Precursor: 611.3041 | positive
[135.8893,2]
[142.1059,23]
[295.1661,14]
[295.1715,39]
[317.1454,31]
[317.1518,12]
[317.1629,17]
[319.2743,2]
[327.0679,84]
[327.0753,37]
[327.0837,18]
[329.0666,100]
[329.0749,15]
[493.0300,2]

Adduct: [2M+Na]+
Neutral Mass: 294.1580
Formula: C15H22N2O4
Precursor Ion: C30H44N4NaO8+
Instrument: Bruker timsTOF Pro 2
Collision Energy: 20/40/60 eV combined
Ccs: 227.1
